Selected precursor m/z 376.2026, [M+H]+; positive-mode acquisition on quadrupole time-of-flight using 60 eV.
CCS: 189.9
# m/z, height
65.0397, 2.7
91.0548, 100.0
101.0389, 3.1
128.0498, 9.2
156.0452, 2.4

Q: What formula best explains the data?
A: C23H25N3O2
Q: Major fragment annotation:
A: 128.0498 C9H6N+, 101.0389 C8H5+, 91.0548 C7H7+
Q: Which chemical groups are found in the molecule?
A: amide, tertiary amine, benzene ring, pyridine
Q: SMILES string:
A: c1cccc2nccc(C(=O)NCC3CN(Cc4ccccc4)CCCO3)c12
